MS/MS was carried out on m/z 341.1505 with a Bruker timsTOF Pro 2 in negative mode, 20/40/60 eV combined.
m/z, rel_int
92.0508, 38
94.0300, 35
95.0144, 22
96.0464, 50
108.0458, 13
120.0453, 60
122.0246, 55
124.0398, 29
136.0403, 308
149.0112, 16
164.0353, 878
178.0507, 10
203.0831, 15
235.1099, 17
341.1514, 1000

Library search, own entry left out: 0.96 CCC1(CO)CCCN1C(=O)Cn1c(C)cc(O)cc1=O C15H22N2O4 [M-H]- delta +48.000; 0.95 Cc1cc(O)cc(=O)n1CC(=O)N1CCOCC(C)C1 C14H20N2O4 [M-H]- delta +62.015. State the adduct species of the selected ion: [M-H]-. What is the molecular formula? C19H22N2O4. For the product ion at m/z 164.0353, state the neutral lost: C11H15NO. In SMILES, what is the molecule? COc1ccccc1CN(C(=O)Cn1c(C)cc(O)cc1=O)C1CC1.
